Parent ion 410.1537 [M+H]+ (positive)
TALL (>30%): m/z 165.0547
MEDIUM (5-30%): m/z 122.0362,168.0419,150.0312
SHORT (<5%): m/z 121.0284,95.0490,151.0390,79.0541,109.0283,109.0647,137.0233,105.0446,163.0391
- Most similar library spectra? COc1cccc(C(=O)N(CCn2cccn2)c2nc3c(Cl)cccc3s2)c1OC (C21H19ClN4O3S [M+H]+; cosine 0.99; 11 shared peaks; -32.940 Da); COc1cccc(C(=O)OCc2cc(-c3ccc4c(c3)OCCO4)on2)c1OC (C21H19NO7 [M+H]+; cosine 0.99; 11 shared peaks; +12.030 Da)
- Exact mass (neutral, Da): 409.1460
- what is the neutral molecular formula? C22H23N3O3S
- Major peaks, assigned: 165.0547 C9H9O3+, 150.0312 C8H6O3+, 122.0362 C7H6O2+, 121.0284 C7H5O2+, 95.0490 C6H7O+
- From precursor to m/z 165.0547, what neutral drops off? C13H15N3S
- Which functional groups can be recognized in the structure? amide; methoxy; thioether; benzene ring; pyrazole
- Inferred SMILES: COc1cccc(C(=O)Nc2c3c(nn2-c2cc(C)cc(C)c2)CSC3)c1OC
- Instrument: Orbitrap ID-X
- Energy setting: NCE 60%
